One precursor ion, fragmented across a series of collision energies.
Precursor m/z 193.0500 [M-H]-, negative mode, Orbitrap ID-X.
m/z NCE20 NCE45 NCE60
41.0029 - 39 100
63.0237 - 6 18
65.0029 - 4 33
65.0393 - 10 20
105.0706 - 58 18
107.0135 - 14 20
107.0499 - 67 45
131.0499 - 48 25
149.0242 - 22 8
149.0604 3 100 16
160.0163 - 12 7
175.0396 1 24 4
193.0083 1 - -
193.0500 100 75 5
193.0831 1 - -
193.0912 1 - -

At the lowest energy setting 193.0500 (C10H9O4-) is the base peak; at the highest, 41.0029 (C2HO-) is.
FRAGMENTS	175.0396 C10H7O3-, 160.0163 C9H4O3-, 149.0604 C9H9O2-, 149.0242 C8H5O3-, 131.0499 C9H7O-, 107.0499 C7H7O-, 107.0135 C6H3O2-, 105.0706 C8H9-
FORMULA	C10H10O4
CLASS	Benzene and substituted derivatives / Benzoic acids and derivatives
NP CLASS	Shikimates and Phenylpropanoids / Coumarins
NAME	6-Hydroxymellein
SMILES	CC1Cc2cc(O)cc(O)c2C(=O)O1
REPORTED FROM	Lachnum papyraceum, Aspergillus terreus
